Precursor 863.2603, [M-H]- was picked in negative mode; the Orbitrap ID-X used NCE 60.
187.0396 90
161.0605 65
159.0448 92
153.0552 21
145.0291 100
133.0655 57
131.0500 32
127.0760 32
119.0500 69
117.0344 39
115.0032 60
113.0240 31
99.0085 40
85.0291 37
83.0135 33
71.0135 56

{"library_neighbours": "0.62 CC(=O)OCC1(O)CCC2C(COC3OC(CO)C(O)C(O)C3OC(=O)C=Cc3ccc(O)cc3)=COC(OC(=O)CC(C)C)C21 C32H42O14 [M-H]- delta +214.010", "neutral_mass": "864.2688", "formula": "C40H48O21", "fragments": "187.0396 C11H7O3-, 161.0605 C10H9O2-, 159.0448 C10H7O2-, 145.0291 C9H5O2-, 119.0500 C8H7O-", "smiles": "C1(C(=O)O)CC(=O)OCC2OC(OC(CC(C)C)(C(=O)OCc3ccc(OC4OC(CO)C(O)C(O)C4O)cc3)CC(=O)O1)C(OC(=O)C=Cc1ccc(O)cc1)C(O)C2O"}
